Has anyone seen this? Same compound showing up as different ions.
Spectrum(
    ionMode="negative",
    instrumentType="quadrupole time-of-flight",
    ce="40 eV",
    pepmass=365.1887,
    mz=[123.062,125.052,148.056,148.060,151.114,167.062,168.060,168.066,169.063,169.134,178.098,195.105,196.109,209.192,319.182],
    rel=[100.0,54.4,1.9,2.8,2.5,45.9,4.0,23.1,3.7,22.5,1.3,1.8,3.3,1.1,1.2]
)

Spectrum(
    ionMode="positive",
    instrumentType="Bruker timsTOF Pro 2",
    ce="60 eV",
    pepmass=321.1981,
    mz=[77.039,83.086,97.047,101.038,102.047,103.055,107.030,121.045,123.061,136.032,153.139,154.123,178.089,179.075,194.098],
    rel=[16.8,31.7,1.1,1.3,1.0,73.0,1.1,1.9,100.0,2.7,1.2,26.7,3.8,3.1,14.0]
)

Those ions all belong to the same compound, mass 320.1905 from 365.1887 as [M+HCOO]-; 320.1908 from 321.1981 as [M+H]+.
Q: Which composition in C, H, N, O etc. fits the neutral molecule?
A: C18H25FN2O2
Q: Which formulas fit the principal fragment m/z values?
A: from the [M+H]+ precursor, 154.123 C9H16NO+; 123.061 C8H8F+; 103.055 C8H7+; 83.086 C6H11+; 77.039 C6H5+
Q: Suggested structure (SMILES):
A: CC(C(=O)NCCNC(=O)C1CCCCC1)c1cccc(F)c1
